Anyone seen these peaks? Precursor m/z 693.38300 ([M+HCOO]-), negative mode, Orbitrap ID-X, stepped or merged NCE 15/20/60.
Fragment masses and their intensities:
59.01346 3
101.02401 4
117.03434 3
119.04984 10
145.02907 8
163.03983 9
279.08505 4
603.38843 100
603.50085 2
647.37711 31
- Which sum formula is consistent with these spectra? C36H56O10
- Classification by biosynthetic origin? Terpenoids; Triterpenoids; Ursane and Taraxastane triterpenoids
- Proposed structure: CC1CCC2(C(=O)O)CCC3(C(=O)O)C(=CCC4C5(C)CCC(OC6OC(CO)C(O)C(O)C6O)C(C)(C)C5CCC43C)C2C1C
- What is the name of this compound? Quinovic acid 3-O-beta-D-glucoside
